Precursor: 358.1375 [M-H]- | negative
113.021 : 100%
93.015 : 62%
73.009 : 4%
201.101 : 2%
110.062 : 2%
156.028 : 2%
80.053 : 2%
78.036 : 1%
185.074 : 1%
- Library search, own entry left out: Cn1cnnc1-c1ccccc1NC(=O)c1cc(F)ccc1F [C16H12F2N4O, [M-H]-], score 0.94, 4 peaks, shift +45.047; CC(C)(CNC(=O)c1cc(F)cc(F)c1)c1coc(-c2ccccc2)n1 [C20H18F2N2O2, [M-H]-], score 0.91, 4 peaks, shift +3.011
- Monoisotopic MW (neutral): 359.1445
- Formulas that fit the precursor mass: C19H19F2N3O2 (+0.7 ppm), C9H26ClN9S2 (+1.9 ppm), C19H22FN3OS (-5.5 ppm), C12H24F3N5S2 (+6.3 ppm); 69 CHNOPSFCl formulas within 10 ppm
- Give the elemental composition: C19H19F2N3O2
- Record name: 1-(2,4-difluorobenzoyl)-N-[(pyridin-3-yl)methyl]piperidine-4-carboxamide
- Putative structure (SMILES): O=C(NCc1cccnc1)C1CCN(C(=O)c2ccc(F)cc2F)CC1
- Instrument: Bruker timsTOF Pro 2
- Collision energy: 40 eV
- Collision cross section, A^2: 189.1
